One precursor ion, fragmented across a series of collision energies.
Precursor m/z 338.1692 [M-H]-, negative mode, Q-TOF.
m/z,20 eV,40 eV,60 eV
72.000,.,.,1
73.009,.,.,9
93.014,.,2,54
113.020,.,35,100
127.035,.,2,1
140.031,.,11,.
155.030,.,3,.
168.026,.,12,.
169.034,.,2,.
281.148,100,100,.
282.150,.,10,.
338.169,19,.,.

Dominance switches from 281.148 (C15H19F2N2O-) to 113.020 (C6H3F2-) across the collision energy range.
{"fragments": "281.148 C15H19F2N2O-, 168.026 C8H4F2NO-, 140.031 C7H4F2N-, 113.020 C6H3F2-, 93.014 C6H2F-", "formula": "C17H23F2N3O2", "smiles": "CNC(=O)C(NC(=O)CN1CCC(C)CC1)c1ccc(F)c(F)c1"}
